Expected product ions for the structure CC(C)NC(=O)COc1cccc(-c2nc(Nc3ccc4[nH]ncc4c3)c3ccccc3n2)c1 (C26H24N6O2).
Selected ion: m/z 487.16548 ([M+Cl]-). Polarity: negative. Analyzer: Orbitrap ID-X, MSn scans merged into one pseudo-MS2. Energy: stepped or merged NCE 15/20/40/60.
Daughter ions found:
**above 30% of base peak** 350.10303 [C21H12N5O-] 351.11079 451.18676 [C26H23N6O2-]
**5-30%** 322.09704 322.10741 348.08750 352.11861 392.11346 [C23H14N5O2-] 393.18157 [C24H21N6-]
**below 5%** 118.02939 [C7H4NO-] 205.06321 320.09247 323.09232 323.11609 324.11148 366.13400
